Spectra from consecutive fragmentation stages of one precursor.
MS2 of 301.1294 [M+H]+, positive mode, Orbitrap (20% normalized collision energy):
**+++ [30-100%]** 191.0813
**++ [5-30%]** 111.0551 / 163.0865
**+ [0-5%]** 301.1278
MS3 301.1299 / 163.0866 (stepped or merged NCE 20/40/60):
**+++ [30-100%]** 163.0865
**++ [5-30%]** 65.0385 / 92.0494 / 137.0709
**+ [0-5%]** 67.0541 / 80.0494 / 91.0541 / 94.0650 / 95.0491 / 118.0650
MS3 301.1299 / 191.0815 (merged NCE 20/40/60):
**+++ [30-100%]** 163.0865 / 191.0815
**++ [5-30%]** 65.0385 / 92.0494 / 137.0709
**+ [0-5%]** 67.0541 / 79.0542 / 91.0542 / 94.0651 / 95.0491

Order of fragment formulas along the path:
C15H17N4O3+, minus C6H6N2O2 gives C9H11N2O+
C15H17N4O3+, minus C5H6N2O gives C10H11N2O2+
FORMULA	C15H16N4O3
SMILES	c1ccc(O)c(NC(=O)C(C)n2nc3c(cc2=O)CCC3)n1
